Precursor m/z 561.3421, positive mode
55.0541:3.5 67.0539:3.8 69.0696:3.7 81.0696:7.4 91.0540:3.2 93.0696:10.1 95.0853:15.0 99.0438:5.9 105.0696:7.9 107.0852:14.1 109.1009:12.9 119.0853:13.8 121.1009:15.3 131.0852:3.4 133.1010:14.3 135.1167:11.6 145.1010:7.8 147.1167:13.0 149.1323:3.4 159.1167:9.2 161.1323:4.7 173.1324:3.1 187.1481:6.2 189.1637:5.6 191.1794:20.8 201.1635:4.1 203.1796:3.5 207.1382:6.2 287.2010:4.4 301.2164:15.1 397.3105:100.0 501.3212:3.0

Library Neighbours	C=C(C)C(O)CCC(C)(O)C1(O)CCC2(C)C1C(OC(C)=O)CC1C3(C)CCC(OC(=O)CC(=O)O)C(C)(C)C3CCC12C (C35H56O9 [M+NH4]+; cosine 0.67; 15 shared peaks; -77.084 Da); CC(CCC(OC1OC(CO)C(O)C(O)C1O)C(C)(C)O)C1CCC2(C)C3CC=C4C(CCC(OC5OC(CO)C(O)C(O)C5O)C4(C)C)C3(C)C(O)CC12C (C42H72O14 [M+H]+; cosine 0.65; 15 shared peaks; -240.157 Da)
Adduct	[M+H]+
Candidate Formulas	C32H48O8 (-0.2 ppm), C33H52O3S2 (-1.7 ppm), C21H41F5N10O2 (+2.5 ppm), C33H44N4O4 (-2.6 ppm), C26H41F5N8 (-4.7 ppm); 107 CHNOPSFCl formulas within 5 ppm
Formula	C32H48O8
Np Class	Terpenoids > Triterpenoids > Dammarane and Protostane triterpenoids
Smiles	C(=O)(CC(=O)O)OC1CCC2(C)C(CCC3(C)C2CC(OC(C)=O)C2C(C4(C)CCC(=O)O4)CCC23C)C1(C)C
Reported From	Betula pendula
Instrument	Orbitrap ID-X
Collision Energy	merged NCE 15/20/60
